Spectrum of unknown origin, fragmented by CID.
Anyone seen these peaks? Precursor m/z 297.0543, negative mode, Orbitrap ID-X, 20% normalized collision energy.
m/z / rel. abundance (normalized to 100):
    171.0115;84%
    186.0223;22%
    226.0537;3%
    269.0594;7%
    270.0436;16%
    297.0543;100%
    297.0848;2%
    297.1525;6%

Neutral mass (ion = [M-H]-): 297.0543 + 1.0073 = 298.0616 Da.
Filtering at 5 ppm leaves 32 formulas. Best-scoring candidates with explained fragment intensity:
C14H11N4O2P -1.3 ppm, 100%
C10H16F2N2O2S2 -1.8 ppm, 100%
C12H14N2O5S -2.6 ppm, 100%
NOTE: C12H14N2O5S and C14H11N4O2P tie on coverage -> reporting C12H14N2O5S (-2.6 ppm, RDBE 7)
Going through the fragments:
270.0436 C11H12NO5S-, loss of hydrogen cyanide (CHN)
269.0594 C11H13N2O4S-, loss of carbon monoxide (CO)
226.0537 C10H12NO3S-, loss of C2HNO2
186.0223 C7H8NO3S-, loss of C5H5NO2
171.0115 C7H7O3S-, loss of C5H6N2O2
Fragment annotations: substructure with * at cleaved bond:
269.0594 *c1ccc(S(=O)(=O)NC2CCC(=O)NC2=O)cc1
226.0537 *CCC(*)NS(=O)(=O)c1ccc(OC)cc1
186.0223 *NS(=O)(=O)c1ccc(OC)cc1
171.0115 *S(=O)(=O)c1ccc(OC)cc1
So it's COc1ccc(S(=O)(=O)NC2CCC(=O)NC2=O)cc1, which fits C12H14N2O5S.
